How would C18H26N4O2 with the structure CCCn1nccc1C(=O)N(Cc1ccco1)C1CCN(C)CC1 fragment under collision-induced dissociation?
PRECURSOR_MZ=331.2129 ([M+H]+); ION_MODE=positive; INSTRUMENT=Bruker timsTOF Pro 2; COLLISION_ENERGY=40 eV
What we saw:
81.034 [1.000] "C5H5O+", 95.025 [0.048] "C4H3N2O+", 96.081 [0.085] "C6H10N+", 98.097 [0.346] "C6H12N+", 137.072 [0.043] "C7H9N2O+"
